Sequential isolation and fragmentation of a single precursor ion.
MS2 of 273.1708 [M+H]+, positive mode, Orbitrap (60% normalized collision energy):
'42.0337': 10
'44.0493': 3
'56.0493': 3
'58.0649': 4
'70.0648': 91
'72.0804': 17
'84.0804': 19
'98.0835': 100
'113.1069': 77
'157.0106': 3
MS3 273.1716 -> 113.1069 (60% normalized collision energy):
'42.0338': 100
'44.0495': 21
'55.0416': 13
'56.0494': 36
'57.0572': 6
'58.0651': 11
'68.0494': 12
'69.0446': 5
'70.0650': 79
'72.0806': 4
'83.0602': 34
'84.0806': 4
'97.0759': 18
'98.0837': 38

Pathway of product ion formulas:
C15H21N4O+ -(C9H8N2O)-> C6H13N2+
Give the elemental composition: C15H20N4O. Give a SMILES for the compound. CC1CN(Cc2nc(Cc3ccccc3)no2)CCN1.
